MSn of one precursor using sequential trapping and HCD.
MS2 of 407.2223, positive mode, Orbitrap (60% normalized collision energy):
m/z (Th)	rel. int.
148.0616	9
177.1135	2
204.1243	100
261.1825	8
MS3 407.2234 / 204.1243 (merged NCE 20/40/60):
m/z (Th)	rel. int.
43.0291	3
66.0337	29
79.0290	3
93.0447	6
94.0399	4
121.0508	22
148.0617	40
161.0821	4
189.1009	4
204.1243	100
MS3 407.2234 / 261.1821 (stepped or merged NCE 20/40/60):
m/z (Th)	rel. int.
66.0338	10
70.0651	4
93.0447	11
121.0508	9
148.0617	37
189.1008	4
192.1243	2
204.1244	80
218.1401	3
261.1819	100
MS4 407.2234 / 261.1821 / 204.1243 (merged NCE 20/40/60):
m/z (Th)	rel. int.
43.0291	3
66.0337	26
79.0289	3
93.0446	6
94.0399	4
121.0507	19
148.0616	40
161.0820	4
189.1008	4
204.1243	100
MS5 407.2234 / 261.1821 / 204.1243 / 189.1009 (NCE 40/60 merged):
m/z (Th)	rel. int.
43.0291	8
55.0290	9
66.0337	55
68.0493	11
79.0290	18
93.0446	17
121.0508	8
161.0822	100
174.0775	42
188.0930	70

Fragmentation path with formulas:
C19H31N6O2S+, minus C9H17NO2S gives C10H14N5+
C19H31N6O2S+, minus C6H10O2S gives C13H21N6+, minus C3H7N gives C10H14N5+, minus CH3 gives C9H11N5+
ADDUCT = [M+H]+
FORMULA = C19H30N6O2S
SMILES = CN(C1CN(c2ccc3nnc(C(C)(C)C)n3n2)C1)S(=O)(=O)C1CCCCC1
